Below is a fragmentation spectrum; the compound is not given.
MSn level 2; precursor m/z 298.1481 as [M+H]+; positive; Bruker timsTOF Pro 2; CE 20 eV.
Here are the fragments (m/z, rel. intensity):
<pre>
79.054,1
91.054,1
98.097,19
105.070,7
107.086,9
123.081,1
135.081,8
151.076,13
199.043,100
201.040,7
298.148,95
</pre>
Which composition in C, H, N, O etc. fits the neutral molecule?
C15H23NO3S
SMILES:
c1(C)cc(OC)c(S(=O)(=O)N2CCC(C)CC2)cc1C
